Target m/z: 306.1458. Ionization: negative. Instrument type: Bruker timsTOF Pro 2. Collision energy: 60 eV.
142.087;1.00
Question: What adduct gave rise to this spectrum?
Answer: [M-H]-
Question: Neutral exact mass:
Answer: 307.1532
Question: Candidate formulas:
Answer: C15H21N3O4 (-0.4 ppm), C10H22ClN7O2 (+2.4 ppm), C15H24ClF2NO (+5.3 ppm), C14H24F2NO2P (+5.9 ppm), C15H21F4NO (-9.3 ppm); 22 CHNOPSFCl formulas within 10 ppm
Question: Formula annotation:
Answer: C15H21N3O4
Question: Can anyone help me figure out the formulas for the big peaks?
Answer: 142.087 C7H12NO2-
Question: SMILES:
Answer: O=C(NCc1cc(C2CC2)no1)N1CCCC(CC(=O)O)C1
